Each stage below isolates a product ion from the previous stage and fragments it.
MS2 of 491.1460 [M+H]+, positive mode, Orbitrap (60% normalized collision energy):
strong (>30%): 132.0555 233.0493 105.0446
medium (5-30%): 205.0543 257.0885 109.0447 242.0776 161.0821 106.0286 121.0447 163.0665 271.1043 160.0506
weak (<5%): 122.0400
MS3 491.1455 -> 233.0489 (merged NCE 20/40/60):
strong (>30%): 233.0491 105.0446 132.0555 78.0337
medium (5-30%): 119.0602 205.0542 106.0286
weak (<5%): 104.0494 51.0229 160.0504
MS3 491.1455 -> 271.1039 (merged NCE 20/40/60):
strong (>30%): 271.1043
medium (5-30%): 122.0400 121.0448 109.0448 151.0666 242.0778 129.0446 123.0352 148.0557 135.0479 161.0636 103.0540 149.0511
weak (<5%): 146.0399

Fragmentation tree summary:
C25H21F2N6OS+ -(C15H12F2N2)-> C10H9N4OS+
C25H21F2N6OS+ -(C9H8N4OS)-> C16H13F2N2+
{"formula": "C25H20F2N6OS", "smiles": "Cn1c(SCC(=O)N2N=C(c3ccc(F)cc3)CC2c2ccc(F)cc2)nnc1-c1ccncc1"}
